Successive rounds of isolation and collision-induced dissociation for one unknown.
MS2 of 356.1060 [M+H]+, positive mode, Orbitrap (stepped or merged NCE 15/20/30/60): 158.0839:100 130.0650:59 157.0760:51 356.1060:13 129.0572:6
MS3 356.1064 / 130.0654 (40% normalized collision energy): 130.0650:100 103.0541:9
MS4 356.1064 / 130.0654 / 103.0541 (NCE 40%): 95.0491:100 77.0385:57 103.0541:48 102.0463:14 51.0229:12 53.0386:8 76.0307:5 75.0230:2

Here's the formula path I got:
C18H18N3O3S+, minus C9H10N2O3S gives C9H8N+, minus CHN gives C8H7+
1. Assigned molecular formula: C18H17N3O3S
2. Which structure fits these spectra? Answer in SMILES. CNC(=O)c1ccc(S(=O)(=O)N(C)c2cccc3cccnc23)cc1
